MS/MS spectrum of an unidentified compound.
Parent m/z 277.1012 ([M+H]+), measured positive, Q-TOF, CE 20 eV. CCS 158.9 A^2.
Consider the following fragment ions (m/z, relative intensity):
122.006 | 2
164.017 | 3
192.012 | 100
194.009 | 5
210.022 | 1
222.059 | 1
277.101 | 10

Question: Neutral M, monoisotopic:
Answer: 276.0932
Question: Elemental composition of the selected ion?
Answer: C14H17N2O2S+
Question: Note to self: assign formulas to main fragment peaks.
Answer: 192.012 C9H6NO2S+
Question: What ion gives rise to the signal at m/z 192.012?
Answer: C9H6NO2S+
Question: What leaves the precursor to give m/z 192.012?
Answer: C5H11N
Question: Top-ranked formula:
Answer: C14H16N2O2S
Question: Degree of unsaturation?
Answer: 8
Question: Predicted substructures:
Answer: amide; thiophene
Question: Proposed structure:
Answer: CCN(C(=O)c1nc(-c2cccs2)oc1C)C1CC1
